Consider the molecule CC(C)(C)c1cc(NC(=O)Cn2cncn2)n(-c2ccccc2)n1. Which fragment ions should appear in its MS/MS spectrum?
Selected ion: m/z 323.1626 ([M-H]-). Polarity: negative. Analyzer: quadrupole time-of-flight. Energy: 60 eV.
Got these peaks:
above 30% of base peak: 68.026 [C2H2N3-], 224.084 [C13H10N3O-]. 5-30%: 65.998, 80.026 [C3H2N3-], 82.043 [C3H4N3-], 92.051, 108.020 [C4H2N3O-], 307.129 [C16H15N6O-].
